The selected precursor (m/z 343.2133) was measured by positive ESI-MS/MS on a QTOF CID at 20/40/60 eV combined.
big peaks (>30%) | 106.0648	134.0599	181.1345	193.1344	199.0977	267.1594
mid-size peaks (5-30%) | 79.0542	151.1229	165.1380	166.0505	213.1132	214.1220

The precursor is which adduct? [M+H]+. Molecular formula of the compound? C19H26N4O2. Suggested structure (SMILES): Cc1nn(C)c(C)c1C1OCCC1CNC(=O)c1cc[nH]c1C1CC1.
